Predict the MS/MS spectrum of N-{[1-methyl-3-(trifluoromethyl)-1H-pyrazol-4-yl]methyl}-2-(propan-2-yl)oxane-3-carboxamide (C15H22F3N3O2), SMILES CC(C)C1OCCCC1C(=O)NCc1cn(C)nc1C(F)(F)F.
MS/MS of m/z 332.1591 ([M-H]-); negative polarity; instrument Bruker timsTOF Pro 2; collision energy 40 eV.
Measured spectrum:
106.0035 4
109.0219 7
129.0268 2 C5H3F2N2-
134.0093 3 C4HF3N2-
149.0329 100 C5H4F3N2-
178.0604 3 C6H7F3N3-
204.0390 16 C7H5F3N3O-
302.1487 7 C14H19F3N3O-
332.1573 3 C15H21F3N3O2-
CCS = 178.4
